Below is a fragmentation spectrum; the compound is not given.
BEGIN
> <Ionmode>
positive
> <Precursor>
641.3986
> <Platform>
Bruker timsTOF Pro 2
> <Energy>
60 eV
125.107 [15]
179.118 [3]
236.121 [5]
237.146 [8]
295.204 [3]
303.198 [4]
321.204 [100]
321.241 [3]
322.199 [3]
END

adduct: [2M+H]+
neutral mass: 320.1961
precursor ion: C30H49N12O4+
fragments: 321.204 C15H25N6O2+, 237.146 C10H17N6O+, 125.107 C7H13N2+
formula: C15H24N6O2
rdbe: 7
groups: amide, tertiary amine, piperazine
name: N-({1,4-diazabicyclo[2.2.2]octan-2-yl}methyl)-1-(oxan-4-yl)-1H-1,2,3-triazole-4-carboxamide
smiles: O=C(NCC1CN2CCN1CC2)c1cn(C2CCOCC2)nn1
